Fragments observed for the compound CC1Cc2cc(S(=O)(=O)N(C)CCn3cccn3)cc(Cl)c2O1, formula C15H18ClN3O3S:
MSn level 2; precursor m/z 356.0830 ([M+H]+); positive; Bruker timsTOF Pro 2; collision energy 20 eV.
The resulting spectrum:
strong (>30%): 356.084 288.046
medium (5-30%): 230.988 188.049
weak (<5%): 167.026 183.021
